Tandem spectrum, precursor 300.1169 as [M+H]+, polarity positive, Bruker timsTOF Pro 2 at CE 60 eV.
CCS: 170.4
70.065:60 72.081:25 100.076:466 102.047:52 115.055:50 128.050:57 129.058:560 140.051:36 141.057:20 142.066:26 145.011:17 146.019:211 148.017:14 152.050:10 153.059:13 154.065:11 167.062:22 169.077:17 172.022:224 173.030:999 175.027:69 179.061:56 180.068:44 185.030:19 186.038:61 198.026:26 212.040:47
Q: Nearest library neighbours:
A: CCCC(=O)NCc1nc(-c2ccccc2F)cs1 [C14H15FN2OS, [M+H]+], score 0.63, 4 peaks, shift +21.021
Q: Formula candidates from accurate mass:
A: C16H17N3OS (+1.3 ppm), C13H18FN3O2S (-2.5 ppm), C13H15F2N3O3 (+4.9 ppm), C10H19F2N3O3S (-6.3 ppm), C18H18ClNO (+6.5 ppm); 33 CHNOPSFCl formulas within 10 ppm
Q: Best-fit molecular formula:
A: C16H17N3OS
Q: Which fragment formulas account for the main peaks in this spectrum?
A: 212.040 C12H8N2S+, 100.076 C5H10NO+, 70.065 C4H8N+
Q: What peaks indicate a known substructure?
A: 100.076 = methylene-morpholinium
Q: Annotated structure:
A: c1ccc2c(-c3csc(CN4CCOCC4)n3)c[nH]c2c1
